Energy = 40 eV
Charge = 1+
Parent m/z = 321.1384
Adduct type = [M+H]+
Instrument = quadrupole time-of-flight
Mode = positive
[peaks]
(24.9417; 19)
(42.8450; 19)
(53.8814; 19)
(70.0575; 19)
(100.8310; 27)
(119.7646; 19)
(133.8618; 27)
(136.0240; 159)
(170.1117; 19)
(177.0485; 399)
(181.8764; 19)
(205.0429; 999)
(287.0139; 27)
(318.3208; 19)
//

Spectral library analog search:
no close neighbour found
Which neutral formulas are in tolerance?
C15H20N4O2S (+1.3 ppm), C14H25ClN2O2S (-4.4 ppm), C12H18F2N4O4 (+4.7 ppm); 49 CHNOPSFCl formulas within 10 ppm
Provide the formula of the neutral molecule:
C15H20N4O2S
Elemental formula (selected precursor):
C15H21N4O2S+
Determine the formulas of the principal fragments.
205.0429 C10H9N2OS+, 177.0485 C9H9N2S+
Write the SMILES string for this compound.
n1c(-c2cc(C(=O)N(CCC)CC(N)=O)n(C)c2)csc1C
